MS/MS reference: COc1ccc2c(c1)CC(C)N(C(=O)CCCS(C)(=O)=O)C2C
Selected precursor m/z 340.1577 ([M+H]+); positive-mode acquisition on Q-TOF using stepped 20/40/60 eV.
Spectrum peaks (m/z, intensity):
HIGH (over 30%): [192.1393 [C12H18NO+]]
MID (5 to 30%): [121.0321 [C4H9O2S+] 121.0651 [C8H9O+] 149.0271 [C5H9O3S+] 149.0964 [C10H13O+] 160.0884 [C11H12O+] 175.1120 [C12H15O+] 340.1581 [C17H26NO4S+]]
LOW (up to 5%): [91.0548 [C7H7+] 145.0652 [C10H9O+]]
CCS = 180.5
